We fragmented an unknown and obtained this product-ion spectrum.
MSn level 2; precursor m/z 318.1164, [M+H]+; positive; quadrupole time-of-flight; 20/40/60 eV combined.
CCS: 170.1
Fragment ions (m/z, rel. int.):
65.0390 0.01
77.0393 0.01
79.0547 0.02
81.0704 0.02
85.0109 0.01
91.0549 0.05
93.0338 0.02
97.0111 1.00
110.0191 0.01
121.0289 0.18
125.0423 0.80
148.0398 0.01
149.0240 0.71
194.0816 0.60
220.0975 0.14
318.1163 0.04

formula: C17H19NO3S
smiles: N(CC)(C(=O)c1cccc(C(=O)O)c1)C(C)Cc1ccsc1
